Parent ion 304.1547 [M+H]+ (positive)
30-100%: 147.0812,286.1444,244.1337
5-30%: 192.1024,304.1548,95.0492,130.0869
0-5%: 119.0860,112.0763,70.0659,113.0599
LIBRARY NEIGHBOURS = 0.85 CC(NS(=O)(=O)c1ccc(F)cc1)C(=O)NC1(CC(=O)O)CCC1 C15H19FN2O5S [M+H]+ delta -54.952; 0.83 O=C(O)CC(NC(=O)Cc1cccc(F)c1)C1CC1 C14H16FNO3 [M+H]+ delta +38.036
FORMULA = C17H21NO4
PRECURSOR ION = C17H22NO4+
FRAGMENTS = 286.1444 C17H20NO3+, 244.1337 C15H18NO2+, 192.1024 C11H14NO2+, 147.0812 C10H11O+, 130.0869 C6H12NO2+, 119.0860 C9H11+, 95.0492 C6H7O+
SMILES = Cc1cc2c(cc1C)C(C(=O)NC1(CC(=O)O)CCC1)CO2
NAME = 2-[1-(5,6-dimethyl-2,3-dihydro-1-benzofuran-3-amido)cyclobutyl]acetic acid
INSTRUMENT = Bruker timsTOF Pro 2
COLLISION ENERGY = 20 eV
CCS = 169.7
